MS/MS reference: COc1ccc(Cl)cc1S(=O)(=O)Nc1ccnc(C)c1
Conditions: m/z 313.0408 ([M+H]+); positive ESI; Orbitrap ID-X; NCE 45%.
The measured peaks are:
strong (>30%): 108.0681 [C6H8N2+]
medium (5-30%): 313.0412 [C13H14ClN2O3S+] 298.0177 [C12H11ClN2O3S+] 233.0479 171.0224 [C6H7N2O2S+] 81.0572
weak (<5%): 234.0557 113.0152 [C6H6Cl+] 110.0600 107.0603 [C6H7N2+] 80.0494 [C5H6N+]
